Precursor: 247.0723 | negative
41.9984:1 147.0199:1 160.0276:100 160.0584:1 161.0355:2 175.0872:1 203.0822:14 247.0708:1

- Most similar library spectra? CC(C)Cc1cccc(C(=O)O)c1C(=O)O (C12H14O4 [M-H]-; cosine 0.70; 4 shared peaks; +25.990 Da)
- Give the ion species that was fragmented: [M-H]-
- Possible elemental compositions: C12H12N2O4 (-0.5 ppm), C8H16F3O3P (+2.7 ppm), C7H15F3N2O2S (-4.3 ppm), C7H12F4N2O3 (+4.7 ppm), C13H13FN2S (+5.0 ppm); 9 CHNOPSFCl formulas within 5 ppm
- Formula: C12H12N2O4
- Ion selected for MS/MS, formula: C12H11N2O4-
- Main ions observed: 203.0822 C11H11N2O2-; 160.0276 C8H4N2O2-
- Canonical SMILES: C(C)(C)C(C(=O)O)N1C(=O)c2ccncc2C1=O
- Instrument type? Orbitrap ID-X
- Energy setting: stepped or merged NCE 15/20/60
